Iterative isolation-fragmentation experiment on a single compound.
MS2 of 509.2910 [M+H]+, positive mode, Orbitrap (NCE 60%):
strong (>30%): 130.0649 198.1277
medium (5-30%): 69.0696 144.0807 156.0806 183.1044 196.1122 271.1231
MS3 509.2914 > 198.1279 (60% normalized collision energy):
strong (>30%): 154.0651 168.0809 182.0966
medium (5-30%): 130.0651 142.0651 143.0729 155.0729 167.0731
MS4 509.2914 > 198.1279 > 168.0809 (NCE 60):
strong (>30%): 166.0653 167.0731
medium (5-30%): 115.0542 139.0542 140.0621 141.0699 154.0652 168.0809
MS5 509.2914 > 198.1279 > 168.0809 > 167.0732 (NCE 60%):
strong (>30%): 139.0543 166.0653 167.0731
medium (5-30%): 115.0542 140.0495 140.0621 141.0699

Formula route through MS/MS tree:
C32H37N4O2+ -(C18H21N3O2)-> C14H16N+ -(C2H6)-> C12H10N+ -(H)-> C12H9N+
FORMULA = C32H36N4O2
NAME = Amauromine
SMILES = C=CC(C)(C)C12CC3C(=O)N4C(CC5(C(C)(C)C=C)c6ccccc6NC45)C(=O)N3C1Nc1ccccc12
